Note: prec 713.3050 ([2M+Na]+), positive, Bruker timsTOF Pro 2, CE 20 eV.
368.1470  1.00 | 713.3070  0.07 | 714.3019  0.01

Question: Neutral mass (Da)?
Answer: 345.1576
Question: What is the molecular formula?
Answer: C19H23NO5
Question: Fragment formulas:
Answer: 368.1470 C19H23NNaO5+
